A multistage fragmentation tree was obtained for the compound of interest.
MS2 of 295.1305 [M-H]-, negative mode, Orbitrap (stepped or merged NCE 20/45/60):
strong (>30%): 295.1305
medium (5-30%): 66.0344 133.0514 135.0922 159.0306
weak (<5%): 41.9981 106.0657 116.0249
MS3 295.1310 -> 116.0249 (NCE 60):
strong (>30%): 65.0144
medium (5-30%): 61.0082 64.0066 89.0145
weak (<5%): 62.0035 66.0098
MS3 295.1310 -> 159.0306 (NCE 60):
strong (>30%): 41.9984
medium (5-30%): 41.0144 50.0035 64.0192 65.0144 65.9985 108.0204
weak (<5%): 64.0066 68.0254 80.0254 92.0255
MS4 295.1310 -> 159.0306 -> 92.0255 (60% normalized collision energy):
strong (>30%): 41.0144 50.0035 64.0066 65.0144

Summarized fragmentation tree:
C15H15N6O- -(C9H13N3O)-> C6H2N3-
C15H15N6O- -(C8H12N2)-> C7H3N4O- -(C3HNO)-> C4H2N3-
Q: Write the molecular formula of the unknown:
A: C15H16N6O
Q: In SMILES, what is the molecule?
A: Cn1nc2c(c1C(=O)Nc1ccc3ncnn3c1)CCCC2
